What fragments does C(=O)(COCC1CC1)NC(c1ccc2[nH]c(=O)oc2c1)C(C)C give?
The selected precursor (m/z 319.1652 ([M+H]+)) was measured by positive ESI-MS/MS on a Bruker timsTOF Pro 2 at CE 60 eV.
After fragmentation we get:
m/e | rel. int. | Ion
90.0442 | 0.13 | 
91.0546 | 0.17 | C7H7+
92.0496 | 0.15 | C6H6N+
113.0034 | 0.02 | 
148.0318 | 0.21 | 
148.0392 | 1.00 | C8H6NO2+
148.0508 | 0.15 | 
149.0367 | 0.14 | 
162.0547 | 0.14 | 
175.0636 | 0.23 | C10H9NO2+
191.1696 | 0.02 | 
CCS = 206.7
